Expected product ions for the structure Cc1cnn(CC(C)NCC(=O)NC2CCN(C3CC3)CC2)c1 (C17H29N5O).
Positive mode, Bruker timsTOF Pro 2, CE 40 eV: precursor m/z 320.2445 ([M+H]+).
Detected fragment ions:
+++ >30%: 124.113 / 152.119. ++ 5-30%: 70.065 / 122.097 / 96.081 / 123.092 / 167.119 / 141.139.
CCS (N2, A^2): 178.3
